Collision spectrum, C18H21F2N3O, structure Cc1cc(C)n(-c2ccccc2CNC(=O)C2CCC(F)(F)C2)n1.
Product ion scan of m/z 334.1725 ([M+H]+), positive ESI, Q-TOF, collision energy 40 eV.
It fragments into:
85.045 4 (C5H6F+)
117.070 2
143.074 3 (C7H10FNO+)
144.081 8 (C10H10N+)
158.097 2
167.073 2 (C12H9N+)
168.081 5 (C12H10N+)
169.079 3
170.084 8 (C11H10N2+)
185.108 100
CCS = 176.8
